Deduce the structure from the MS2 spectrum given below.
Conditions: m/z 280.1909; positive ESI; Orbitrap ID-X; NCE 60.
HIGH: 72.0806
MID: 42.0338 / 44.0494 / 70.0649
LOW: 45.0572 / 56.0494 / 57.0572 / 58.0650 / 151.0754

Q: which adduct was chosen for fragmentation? [M+H]+
Formula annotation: C16H25NO3
Propose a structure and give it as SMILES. CC(=O)Oc1cc(C(C)C)c(OCCN(C)C)cc1C
Assigned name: Moxisylyte
